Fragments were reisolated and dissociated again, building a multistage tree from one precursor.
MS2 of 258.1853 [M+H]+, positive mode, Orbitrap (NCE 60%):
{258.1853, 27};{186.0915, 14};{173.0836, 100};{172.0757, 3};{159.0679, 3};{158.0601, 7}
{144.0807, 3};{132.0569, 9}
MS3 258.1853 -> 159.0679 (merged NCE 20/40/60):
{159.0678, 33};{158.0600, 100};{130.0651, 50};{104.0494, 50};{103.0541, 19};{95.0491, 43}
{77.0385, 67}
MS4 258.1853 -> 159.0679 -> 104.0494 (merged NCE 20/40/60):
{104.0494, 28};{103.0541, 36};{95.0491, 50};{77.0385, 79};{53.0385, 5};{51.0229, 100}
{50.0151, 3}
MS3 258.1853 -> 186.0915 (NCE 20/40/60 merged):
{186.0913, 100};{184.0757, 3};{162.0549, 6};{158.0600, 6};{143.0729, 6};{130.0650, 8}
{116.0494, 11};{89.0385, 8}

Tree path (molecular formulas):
C17H24NO+ -(C7H15)-> C10H9NO+
C17H24NO+ -(C5H12)-> C12H12NO+
Q: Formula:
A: C17H23NO
Q: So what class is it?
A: Quinolines and derivatives
Q: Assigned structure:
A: CCCCCCCc1cc(=O)c2ccccc2n1C
Q: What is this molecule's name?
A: Schinifoline
